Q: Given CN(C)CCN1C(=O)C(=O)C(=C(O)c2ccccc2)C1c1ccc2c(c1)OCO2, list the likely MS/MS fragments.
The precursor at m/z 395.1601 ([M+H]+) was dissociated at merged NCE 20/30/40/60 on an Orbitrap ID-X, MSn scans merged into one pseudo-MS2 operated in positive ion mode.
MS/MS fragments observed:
MZ = [395.1599, 377.1492, 350.1018, 334.1074, 332.0917, 279.0653, 263.0702, 235.0753, 205.0647, 201.0181, 105.0332, 95.0490, 77.0384, 72.0805, 58.0649, 51.0229]
RelativeIntensity = [76, 7, 17, 12, 3, 20, 9, 4, 4, 4, 100, 10, 9, 37, 9, 15]
